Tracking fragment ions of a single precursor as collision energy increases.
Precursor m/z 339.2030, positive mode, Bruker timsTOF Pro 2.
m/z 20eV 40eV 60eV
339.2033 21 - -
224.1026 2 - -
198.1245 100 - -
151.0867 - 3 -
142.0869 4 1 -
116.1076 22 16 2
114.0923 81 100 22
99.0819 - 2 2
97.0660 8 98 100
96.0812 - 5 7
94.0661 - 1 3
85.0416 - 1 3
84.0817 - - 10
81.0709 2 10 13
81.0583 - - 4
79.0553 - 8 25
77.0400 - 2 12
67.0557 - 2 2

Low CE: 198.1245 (C9H16N3O2+) most intense. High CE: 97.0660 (C6H9O+) most intense.
adduct	[M+H]+
fragments	198.1245 C9H16N3O2+; 116.1076 C6H14NO+; 114.0923 C6H12NO+; 97.0660 C6H9O+; 81.0709 C6H9+; 79.0553 C6H7+; 77.0400 C6H5+
formula	C16H26N4O4
smiles	Cc1noc(C(NC(=O)NCC2CCCCO2)C2CCOCC2)n1
